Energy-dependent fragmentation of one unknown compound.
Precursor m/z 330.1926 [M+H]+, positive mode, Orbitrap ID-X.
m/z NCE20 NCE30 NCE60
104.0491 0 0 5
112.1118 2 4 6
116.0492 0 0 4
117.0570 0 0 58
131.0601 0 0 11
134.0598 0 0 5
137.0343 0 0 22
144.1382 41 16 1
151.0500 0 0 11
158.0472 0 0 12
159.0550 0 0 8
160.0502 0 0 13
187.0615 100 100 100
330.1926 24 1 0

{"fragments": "187.0615 C9H7N4O+; 160.0502 C8H6N3O+; 144.1382 C8H18NO+; 131.0601 C8H7N2+; 117.0570 C8H7N+", "formula": "C17H23N5O2", "smiles": "COCC1(C)CCN(C(=O)Nc2ccc(-n3cccn3)nc2)CC1"}
